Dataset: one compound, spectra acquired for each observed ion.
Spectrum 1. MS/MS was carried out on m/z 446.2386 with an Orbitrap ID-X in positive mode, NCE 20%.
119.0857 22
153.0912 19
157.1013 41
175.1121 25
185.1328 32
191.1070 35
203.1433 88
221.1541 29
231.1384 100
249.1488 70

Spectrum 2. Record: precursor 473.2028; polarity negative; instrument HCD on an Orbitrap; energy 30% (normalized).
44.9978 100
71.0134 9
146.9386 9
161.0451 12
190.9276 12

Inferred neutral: 428.2048 from 446.2386 as [M+NH4]+, 428.2046 from 473.2028 as [M+HCOO]-
Top-ranked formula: C21H32O9
Which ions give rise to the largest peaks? from the [M+HCOO]- precursor, 161.0451 C6H9O5-, 71.0134 C3H3O2-, 44.9978 CHO2-
SMILES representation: C=CC1(C)CC(O)C2C(C)C(=O)OC2C1C(C)=COC1OC(CO)C(O)C(O)C1O
